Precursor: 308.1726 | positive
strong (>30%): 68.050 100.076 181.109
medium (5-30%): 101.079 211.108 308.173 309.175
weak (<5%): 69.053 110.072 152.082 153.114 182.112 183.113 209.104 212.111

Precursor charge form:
[M+H]+
Assigned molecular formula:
C14H21N5O3
Which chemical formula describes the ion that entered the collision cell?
C14H22N5O3+
Exercise: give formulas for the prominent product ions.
211.108 C10H15N2O3+; 181.109 C8H13N4O+; 110.072 C5H8N3+; 100.076 C5H10NO+; 68.050 C4H6N+
Elucidated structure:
COC1CNC(C(=O)N2CCN(c3cnn(C)c3)C(=O)C2)C1
Instrument:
Bruker timsTOF Pro 2
Which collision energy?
20/40/60 eV combined
Collision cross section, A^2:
176.8
